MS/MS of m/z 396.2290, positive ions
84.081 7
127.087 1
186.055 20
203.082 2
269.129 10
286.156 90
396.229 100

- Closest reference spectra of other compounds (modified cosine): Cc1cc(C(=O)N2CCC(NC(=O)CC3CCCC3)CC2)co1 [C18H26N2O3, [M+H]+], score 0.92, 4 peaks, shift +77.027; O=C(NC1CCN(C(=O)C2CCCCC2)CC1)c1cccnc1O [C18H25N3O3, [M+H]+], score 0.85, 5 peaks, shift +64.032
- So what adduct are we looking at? [M+H]+
- Monoisotopic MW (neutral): 395.2209
- Molecular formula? C23H29N3O3
- What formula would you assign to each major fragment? 286.156 C16H20N3O2+; 269.129 C16H17N2O2+; 186.055 C11H8NO2+; 84.081 C5H10N+
- Loss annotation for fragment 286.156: C7H10O
- Diagnostic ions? 84.081 = tetrahydropyridinium (piperidine type)
- What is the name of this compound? 2-cyclopentyl-N-[1-(2-methyl-5-phenyl-1,3-oxazole-4-carbonyl)piperidin-4-yl]acetamide
- Give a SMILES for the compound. Cc1nc(C(=O)N2CCC(NC(=O)CC3CCCC3)CC2)c(-c2ccccc2)o1
- MS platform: Bruker timsTOF Pro 2
- Energy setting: 20 eV
- CCS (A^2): 201.1
